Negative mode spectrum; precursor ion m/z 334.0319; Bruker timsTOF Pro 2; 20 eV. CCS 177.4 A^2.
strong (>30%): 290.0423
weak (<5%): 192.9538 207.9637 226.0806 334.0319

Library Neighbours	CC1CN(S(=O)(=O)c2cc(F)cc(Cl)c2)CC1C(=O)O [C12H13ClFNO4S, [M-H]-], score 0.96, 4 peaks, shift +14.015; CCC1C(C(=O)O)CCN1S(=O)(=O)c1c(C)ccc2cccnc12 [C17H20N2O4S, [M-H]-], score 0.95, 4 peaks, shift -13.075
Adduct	[M-H]-
Neutral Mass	335.0394
Candidate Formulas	C13H15ClFNO4S (-0.8 ppm), C16H14ClNO3S (+2.6 ppm), C8H9F4N3O7 (+4.5 ppm), C8H11Cl2N9O2 (-6.3 ppm), C15H11FNO5P (+9.8 ppm); 95 CHNOPSFCl formulas within 10 ppm
Formula	C13H15ClFNO4S
Smiles	CCC1C(C(=O)O)CCN1S(=O)(=O)c1cc(F)cc(Cl)c1
Name	1-(3-chloro-5-fluorobenzenesulfonyl)-2-ethylpyrrolidine-3-carboxylic acid
